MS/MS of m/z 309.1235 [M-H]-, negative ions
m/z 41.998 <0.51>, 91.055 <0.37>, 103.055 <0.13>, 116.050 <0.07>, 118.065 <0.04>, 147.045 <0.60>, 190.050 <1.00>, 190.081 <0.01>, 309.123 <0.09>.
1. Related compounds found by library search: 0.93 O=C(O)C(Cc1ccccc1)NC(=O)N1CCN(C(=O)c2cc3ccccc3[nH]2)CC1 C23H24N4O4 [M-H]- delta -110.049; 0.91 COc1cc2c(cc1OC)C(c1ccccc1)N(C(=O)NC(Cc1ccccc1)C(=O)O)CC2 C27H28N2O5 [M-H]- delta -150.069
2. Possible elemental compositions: C14H22F3O2P (-0.6 ppm), C18H18N2O3 (-3.1 ppm), C11H23N2O6P (+4.5 ppm); 21 CHNOPSFCl formulas within 5 ppm
3. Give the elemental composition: C18H18N2O3
4. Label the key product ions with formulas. 190.050 C10H8NO3-, 147.045 C9H7O2-, 118.065 C8H8N-, 116.050 C8H6N-, 103.055 C8H7-, 91.055 C7H7-, 41.998 CNO-
5. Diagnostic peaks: 41.998 = cyanate
6. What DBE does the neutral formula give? 11
7. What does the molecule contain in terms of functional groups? carboxylic acid; urea; benzene ring
8. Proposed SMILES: O=C(O)C(Cc1ccccc1)NC(=O)N1CCc2ccccc21
9. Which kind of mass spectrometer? Orbitrap ID-X, MSn scans merged into one pseudo-MS2
10. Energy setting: stepped or merged NCE 15/20/40/60
